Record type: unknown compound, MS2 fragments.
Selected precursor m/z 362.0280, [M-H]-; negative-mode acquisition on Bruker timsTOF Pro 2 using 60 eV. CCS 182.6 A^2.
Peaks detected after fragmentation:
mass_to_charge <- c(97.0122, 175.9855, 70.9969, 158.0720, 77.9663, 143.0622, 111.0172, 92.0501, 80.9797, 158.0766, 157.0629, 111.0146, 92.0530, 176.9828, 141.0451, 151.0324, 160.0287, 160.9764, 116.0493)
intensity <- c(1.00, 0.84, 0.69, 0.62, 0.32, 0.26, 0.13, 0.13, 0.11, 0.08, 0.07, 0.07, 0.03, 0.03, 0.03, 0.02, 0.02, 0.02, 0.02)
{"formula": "C15H13N3O4S2", "groups": "carboxylic acid, aniline nitrogen, sulfonamide, benzene ring, thiophene, pyrazole", "smiles": "Cc1cc(S(=O)(=O)Nc2ccn(-c3ccccc3)n2)sc1C(=O)O"}
